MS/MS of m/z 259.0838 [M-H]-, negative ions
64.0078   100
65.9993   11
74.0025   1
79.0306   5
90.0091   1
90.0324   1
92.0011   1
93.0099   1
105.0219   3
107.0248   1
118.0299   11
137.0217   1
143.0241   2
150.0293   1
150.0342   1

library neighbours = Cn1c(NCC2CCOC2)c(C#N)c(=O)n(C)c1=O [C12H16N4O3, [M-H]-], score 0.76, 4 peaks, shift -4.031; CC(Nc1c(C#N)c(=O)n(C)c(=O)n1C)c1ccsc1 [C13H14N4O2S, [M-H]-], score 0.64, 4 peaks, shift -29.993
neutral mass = 260.0909
candidate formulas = C12H12N4O3 (+0.5 ppm), C7H15F3N4OS (-3.0 ppm), C7H13ClN8O (+3.8 ppm), C9H19ClF2N2S (-5.7 ppm); 23 CHNOPSFCl formulas within 10 ppm
formula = C12H12N4O3
precursor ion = C12H11N4O3-
smiles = Cn1c(NCc2ccoc2)c(C#N)c(=O)n(C)c1=O
instrument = Bruker timsTOF Pro 2
collision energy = 60 eV
ccs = 156.9
